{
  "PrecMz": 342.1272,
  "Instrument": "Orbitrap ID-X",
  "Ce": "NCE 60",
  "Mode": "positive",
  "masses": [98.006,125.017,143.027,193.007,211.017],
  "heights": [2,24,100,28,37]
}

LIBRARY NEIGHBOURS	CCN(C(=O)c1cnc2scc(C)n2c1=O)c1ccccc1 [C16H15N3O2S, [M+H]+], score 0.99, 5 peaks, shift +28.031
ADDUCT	[M+H]+
FORMULA	C18H19N3O2S
FRAGMENTS	193.007 C8H5N2O2S+; 125.017 C5H5N2S+
SMILES	CCCCc1ccc(NC(=O)c2cnc3scc(C)n3c2=O)cc1
